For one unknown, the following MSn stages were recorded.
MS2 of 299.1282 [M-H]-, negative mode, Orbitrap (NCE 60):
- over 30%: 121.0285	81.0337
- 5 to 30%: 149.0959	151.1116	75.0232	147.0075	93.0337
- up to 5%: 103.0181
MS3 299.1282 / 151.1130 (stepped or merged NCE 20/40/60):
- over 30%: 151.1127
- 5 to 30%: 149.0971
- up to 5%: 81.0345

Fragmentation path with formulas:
C18H19O4-, minus C8H4O3 gives C10H15O-
Formula: C18H20O4
Smiles: O=C(O)c1ccccc1C(=O)OC1CC2CC1C1CCCC21
